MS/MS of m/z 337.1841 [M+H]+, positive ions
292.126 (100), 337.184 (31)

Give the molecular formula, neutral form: C17H22F2N4O
Can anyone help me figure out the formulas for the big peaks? 292.126 C15H16F2N3O+
Title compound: ({1-[2-(difluoromethyl)-1H-1,3-benzodiazole-4-carbonyl]piperidin-2-yl}methyl)dimethylamine
Structural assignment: CN(C)CC1CCCCN1C(=O)c1cccc2[nH]c(C(F)F)nc12
MS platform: Bruker timsTOF Pro 2
Collision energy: 20 eV
Collision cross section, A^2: 173.3
